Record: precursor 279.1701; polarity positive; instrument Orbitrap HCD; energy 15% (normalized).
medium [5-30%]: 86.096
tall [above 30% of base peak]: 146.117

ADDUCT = [M+H]+
CANDIDATE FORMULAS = C13H24F2N2S (0.0 ppm), C15H22N2O3 (-0.8 ppm), C8H19FN8O2 (+4.8 ppm), C12H23FN2O4 (-4.9 ppm); 7 CHNOPSFCl formulas within 5 ppm
FORMULA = C15H22N2O3
FRAGMENTS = 146.117 C7H16NO2+; 86.096 C5H12N+
DIAGNOSTIC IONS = 86.096 = leucine/isoleucine immonium
SMILES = CCC(C)C(NC(=O)NCc1ccccc1)C(=O)OC
